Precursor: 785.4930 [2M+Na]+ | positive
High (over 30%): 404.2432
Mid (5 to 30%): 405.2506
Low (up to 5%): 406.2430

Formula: C22H31N5O
Fragments: 404.2432 C22H31N5NaO+
Rdbe: 10
Instrument: Bruker timsTOF Pro 2
Collision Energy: 40 eV
Ccs: 272.0
